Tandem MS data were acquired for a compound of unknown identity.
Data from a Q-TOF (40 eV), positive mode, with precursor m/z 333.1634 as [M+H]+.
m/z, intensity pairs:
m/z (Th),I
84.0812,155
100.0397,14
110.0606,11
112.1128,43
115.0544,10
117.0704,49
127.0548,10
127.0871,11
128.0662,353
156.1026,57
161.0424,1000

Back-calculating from [M+H]+, 333.1634 - 1.0073 yields a neutral mass of 332.1561 Da.
Against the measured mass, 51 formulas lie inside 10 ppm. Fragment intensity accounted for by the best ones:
C18H24N2O2S +0.8 ppm, 100%
C8H22F2N8O2S +2.0 ppm, 99%
C11H21FN8OS +5.5 ppm, 99%
C18H24N2O2S explains the most fragment signal, so it is taken as the formula (+0.8 ppm, 8 rings plus double bonds).
Which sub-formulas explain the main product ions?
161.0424 C10H9S+, loss of C8H16N2O2
156.1026 C8H14NO2+, loss of C10H11NS
112.1128 C7H14N+, loss of C11H11NO2S
84.0812 C5H10N+, loss of C13H15NO2S; tetrahydropyridinium (piperidine type)
Explained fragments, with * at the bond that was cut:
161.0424 *C(C)c1csc2ccccc12
156.1026 *C(=O)N1CCC(OCC)CC1
84.0812 *C1CCN(*)CC1
All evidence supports C18H24N2O2S with the connectivity CCOC1CCN(C(=O)NC(C)c2csc3ccccc23)CC1.
